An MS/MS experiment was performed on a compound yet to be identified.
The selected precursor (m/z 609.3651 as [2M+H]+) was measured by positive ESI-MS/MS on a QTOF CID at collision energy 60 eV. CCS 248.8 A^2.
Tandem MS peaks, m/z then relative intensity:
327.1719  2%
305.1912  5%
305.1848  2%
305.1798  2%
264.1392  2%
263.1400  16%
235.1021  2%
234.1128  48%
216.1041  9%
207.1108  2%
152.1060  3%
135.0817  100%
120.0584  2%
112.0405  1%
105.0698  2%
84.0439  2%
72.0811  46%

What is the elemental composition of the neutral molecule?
C17H24N2O3
2D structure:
N1(C(C)C)CC(C(=O)NCCc2ccccc2OC)CC1=O
